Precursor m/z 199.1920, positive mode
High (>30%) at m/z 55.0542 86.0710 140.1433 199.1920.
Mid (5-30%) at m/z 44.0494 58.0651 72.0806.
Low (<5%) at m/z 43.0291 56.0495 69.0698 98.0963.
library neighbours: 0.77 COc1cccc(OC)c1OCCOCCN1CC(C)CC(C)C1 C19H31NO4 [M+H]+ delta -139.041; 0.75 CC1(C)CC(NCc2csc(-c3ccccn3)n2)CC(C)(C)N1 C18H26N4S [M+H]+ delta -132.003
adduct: [M+H]+
candidate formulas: C10H22N4 (+1.4 ppm)
formula: C10H22N4
fragments: 140.1433 C9H18N+; 86.0710 C3H8N3+; 72.0806 C4H10N+; 55.0542 C4H7+; 44.0494 C2H6N+
name: guanethidine sulfate
smiles: NC(N)=NCCN1CCCCCCC1
instrument: Orbitrap ID-X, MSn scans merged into one pseudo-MS2
collision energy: stepped or merged NCE 20/30/40/60
